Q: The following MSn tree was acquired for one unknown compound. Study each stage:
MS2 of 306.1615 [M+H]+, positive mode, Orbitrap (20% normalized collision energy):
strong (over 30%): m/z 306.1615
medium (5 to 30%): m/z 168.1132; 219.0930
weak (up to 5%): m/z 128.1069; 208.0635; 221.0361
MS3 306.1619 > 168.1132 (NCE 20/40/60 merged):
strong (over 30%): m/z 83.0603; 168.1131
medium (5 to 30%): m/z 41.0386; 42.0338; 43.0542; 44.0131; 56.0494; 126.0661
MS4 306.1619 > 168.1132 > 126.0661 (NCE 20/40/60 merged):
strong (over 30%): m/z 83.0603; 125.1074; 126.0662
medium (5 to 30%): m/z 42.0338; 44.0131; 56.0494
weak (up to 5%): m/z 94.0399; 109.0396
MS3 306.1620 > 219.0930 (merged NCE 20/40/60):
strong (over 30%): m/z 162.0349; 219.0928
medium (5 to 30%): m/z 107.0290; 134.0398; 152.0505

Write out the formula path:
C16H21FN3O2+ -(C8H7FO)-> C8H14N3O+ -(C3H6)-> C5H8N3O+
Top-ranked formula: C16H20FN3O2. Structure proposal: CC(C)c1cc(C(=O)NC(CO)c2ccc(F)cc2)n(C)n1.
